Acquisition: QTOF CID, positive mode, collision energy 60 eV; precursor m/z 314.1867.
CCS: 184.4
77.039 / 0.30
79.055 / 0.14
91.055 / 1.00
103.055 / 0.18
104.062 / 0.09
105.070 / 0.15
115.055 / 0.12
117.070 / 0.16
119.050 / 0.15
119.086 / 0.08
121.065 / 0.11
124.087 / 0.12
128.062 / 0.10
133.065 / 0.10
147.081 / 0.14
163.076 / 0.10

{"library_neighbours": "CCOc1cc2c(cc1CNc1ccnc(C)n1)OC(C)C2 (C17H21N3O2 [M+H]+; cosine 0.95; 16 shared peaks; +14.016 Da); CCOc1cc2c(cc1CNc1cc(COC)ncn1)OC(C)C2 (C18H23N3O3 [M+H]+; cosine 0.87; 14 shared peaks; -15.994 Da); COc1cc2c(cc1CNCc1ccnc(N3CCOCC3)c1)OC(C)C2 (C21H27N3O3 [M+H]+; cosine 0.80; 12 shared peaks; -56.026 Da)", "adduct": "[M+H]+", "candidate_formulas": "C9H25FN7O2P (+0.9 ppm), C18H23N3O2 (+1.3 ppm), C12H29Cl2N5 (-1.8 ppm), C13H29FNO4P (-7.7 ppm); 26 CHNOPSFCl formulas within 10 ppm", "formula": "C18H23N3O2", "precursor_ion": "C18H24N3O2+", "rdbe": "9", "groups": "benzene ring, pyrimidine", "smiles": "CCOc1cc2c(cc1CNc1cc(C)nc(C)n1)OC(C)C2"}
